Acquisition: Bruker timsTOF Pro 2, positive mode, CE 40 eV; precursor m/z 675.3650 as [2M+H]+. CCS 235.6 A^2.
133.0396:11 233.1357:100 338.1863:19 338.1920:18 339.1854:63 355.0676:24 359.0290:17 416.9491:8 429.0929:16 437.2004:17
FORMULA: C20H23N3O2
GROUPS: amide, methoxy, nitrile, benzene ring, piperidine
SMILES: COc1ccccc1CC1CCCN(C(=O)c2cc(C#N)cn2C)C1
NAME: 5-{3-[(2-methoxyphenyl)methyl]piperidine-1-carbonyl}-1-methyl-1H-pyrrole-3-carbonitrile
